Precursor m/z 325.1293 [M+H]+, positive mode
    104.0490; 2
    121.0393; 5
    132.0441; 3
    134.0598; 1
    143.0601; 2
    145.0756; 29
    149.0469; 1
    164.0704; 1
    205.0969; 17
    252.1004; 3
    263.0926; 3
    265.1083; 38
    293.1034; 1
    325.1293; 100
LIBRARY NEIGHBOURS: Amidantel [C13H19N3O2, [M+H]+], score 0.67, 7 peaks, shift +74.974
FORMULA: C17H16N4O3
SMILES: c12ncccc1c(=O)n(-c1ccc(NC(=O)COC)cc1)c(C)n2
INSTRUMENT: Orbitrap ID-X
COLLISION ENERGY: stepped or merged NCE 15/20/60
